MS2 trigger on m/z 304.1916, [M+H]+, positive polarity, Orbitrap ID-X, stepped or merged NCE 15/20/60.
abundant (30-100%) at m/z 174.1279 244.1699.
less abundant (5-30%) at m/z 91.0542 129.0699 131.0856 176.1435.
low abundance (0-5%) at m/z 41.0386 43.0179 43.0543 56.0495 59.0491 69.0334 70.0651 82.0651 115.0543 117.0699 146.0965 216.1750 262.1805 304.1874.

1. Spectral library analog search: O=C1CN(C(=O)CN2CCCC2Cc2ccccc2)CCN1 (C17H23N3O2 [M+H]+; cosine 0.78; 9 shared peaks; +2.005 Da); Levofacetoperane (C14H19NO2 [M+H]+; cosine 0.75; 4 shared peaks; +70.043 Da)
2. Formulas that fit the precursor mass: C18H25NO3 (+2.9 ppm), C16H27F2NS (+3.6 ppm), C8H23F2N7O3 (+4.2 ppm); 5 CHNOPSFCl formulas within 5 ppm
3. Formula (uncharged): C18H25NO3
4. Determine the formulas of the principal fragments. 244.1699 C16H22NO+, 176.1435 C12H18N+, 174.1279 C12H16N+, 131.0856 C10H11+, 91.0542 C7H7+
5. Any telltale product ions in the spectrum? 91.0542 = benzyl/tropylium
6. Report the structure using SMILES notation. CC(=O)OC(C)(C)C(=O)N1CCCCC(c2ccccc2)C1
